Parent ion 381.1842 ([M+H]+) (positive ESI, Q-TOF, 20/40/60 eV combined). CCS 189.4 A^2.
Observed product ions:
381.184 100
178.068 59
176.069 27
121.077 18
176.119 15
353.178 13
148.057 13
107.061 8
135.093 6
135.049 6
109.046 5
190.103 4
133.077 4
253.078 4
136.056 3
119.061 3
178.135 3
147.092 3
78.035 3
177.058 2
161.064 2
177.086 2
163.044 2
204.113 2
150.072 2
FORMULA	C20H21FN6O
SMILES	Cc1cc(F)ccc1-n1cc(C(=O)N2CCCN(c3ccccn3)CC2)nn1
